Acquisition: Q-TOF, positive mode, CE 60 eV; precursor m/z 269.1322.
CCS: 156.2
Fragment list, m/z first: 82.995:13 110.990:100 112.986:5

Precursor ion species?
[M+H]+
What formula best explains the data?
C13H20N2O2S
Annotation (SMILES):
O=C(c1cccs1)N1CCCN(CCCO)CC1
